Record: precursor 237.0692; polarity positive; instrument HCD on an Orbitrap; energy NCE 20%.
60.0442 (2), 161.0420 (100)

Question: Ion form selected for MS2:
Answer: [M+H]+
Question: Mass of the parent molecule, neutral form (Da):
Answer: 236.0619
Question: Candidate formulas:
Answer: C11H12N2O2S (-0.1 ppm), C5H11F3N2O5 (-0.3 ppm), C11H9F5 (-2.2 ppm), C8H13FN2O3S (-4.9 ppm); 10 CHNOPSFCl formulas within 5 ppm
Question: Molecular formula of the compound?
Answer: C11H12N2O2S
Question: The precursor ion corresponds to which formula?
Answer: C11H13N2O2S+
Question: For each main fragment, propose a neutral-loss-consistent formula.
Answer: 161.0420 C10H9S+
Question: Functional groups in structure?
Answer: urea, benzene ring, thiophene
Question: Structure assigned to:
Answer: Zileuton
Question: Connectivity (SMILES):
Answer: CC(c1cc2ccccc2s1)N(O)C(N)=O
